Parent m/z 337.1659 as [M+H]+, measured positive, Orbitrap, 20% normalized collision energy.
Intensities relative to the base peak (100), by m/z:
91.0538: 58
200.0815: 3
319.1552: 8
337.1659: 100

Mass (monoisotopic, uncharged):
336.1586
Give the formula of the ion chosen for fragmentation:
C19H21N4O2+
Which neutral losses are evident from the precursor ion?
H2O (water) to 319.1552
Indicative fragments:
91.0538 = benzyl/tropylium
Top-ranked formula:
C19H20N4O2
Compute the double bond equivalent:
12
Structural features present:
amide, benzene ring, pyrazole
2D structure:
O=C(Nc1ccn(Cc2ccccc2)n1)c1noc2c1CCCCC2
